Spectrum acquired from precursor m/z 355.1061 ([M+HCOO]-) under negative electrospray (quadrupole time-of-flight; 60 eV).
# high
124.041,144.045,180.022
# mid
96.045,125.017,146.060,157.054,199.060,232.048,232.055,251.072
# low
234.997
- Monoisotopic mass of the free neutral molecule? 310.1084
- Which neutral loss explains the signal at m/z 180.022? C7H13NO4
- Candidate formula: C15H19ClN2O3
- Sum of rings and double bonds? 7
- Propose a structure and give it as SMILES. OC1(CC(N)=O)CCCN(C(=O)c2cccc(Cl)c2C)C1
- Can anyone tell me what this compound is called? 2-[1-(3-chloro-2-methylbenzoyl)-3-hydroxypiperidin-3-yl]acetamide
